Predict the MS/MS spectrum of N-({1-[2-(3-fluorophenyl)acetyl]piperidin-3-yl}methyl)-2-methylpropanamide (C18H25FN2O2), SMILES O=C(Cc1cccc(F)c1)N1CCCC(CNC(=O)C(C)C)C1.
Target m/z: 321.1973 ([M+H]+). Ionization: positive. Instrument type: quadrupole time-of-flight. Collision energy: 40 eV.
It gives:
84.0813 5%; 96.0812 5%; 98.0971 100%; 109.0455 41%; 115.1237 19%; 150.0717 3%; 178.0672 2%; 185.1658 20%; 234.1299 32%; 251.1564 15%
Collision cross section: 175.0
